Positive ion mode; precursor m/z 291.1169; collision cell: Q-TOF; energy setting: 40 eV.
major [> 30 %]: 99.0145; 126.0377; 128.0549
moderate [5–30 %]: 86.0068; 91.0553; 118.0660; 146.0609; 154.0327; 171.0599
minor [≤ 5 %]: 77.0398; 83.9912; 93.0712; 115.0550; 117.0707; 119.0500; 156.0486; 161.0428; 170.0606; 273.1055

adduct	[M+H]+
precursor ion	C15H19N2O2S+
diagnostic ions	91.0553 = benzyl/tropylium; 77.0398 = phenyl
formula	C15H18N2O2S
rdbe	8
smiles	CCCc1ncc(C(=O)NCc2ccccc2CO)s1
name	N-{[2-(hydroxymethyl)phenyl]methyl}-2-propyl-1,3-thiazole-5-carboxamide
